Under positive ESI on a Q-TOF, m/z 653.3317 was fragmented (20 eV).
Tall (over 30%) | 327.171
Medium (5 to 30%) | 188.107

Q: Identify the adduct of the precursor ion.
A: [2M+H]+
Q: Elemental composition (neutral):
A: C19H22N2O3
Q: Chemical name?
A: 2-ethyl-N-({4-[(2-oxopyrrolidin-1-yl)methyl]phenyl}methyl)furan-3-carboxamide
Q: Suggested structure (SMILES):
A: C1CC(=O)N(Cc2ccc(CNC(=O)c3ccoc3CC)cc2)C1
